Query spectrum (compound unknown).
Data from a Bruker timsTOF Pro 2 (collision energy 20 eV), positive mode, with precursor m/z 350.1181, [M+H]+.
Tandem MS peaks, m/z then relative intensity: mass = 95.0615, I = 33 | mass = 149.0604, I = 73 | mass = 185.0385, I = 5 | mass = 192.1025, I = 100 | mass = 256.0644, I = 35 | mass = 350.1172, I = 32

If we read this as [M+H]+, the neutral should be 350.1181 - 1.0073 = 349.1108 Da.
Tolerance 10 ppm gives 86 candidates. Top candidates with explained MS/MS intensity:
C17H15N7S -0.4 ppm, 100%
C16H19N3O4S +3.4 ppm, 98%
C12H19N3O9 -3.7 ppm, 100%
C19H16ClN5 +4.0 ppm, 100%
Equal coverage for C16H19N3O4S and C17H15N7S in the MS/MS; the formula we report is C16H19N3O4S (+3.4 ppm, RDBE 9).
Can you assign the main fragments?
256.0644 C11H14NO4S+, loss of C5H6N2
192.1025 C11H14NO2+, loss of C5H6N2O2S
149.0604 C9H9O2+, loss of C7H11N3O2S
95.0615 C5H7N2+, loss of C11H13NO4S
For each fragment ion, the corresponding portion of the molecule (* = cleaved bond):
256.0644 *S(=O)(=O)CCNC(=O)c1ccc(C)c(OC)c1
192.1025 *CCNC(=O)c1ccc(C)c(OC)c1
149.0604 *C(=O)c1ccc(C)c(OC)c1
95.0615 *Nc1ccccn1
In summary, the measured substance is COc1cc(C(=O)NCCS(=O)(=O)Nc2ccccn2)ccc1C, of composition C16H19N3O4S.
